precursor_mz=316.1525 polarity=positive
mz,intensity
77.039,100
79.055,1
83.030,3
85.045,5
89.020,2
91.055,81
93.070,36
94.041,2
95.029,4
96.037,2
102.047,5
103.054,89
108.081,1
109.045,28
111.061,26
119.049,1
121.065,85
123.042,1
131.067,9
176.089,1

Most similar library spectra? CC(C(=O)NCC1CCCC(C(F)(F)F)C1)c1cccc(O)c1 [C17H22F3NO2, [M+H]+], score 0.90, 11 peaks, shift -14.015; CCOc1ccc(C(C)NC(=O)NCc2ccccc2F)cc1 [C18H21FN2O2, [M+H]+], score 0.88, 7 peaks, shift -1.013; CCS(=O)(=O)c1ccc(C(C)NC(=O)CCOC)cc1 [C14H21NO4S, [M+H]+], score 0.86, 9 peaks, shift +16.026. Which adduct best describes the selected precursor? [M+H]+. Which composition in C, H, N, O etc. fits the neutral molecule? C16H20F3NO2. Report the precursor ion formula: C16H21F3NO2+. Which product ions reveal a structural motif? 91.055 = benzyl/tropylium, 77.039 = phenyl. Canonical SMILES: O=C(NCCc1ccc(O)cc1)C1CCCCC1C(F)(F)F. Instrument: Bruker timsTOF Pro 2. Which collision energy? 60 eV. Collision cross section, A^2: 165.6.
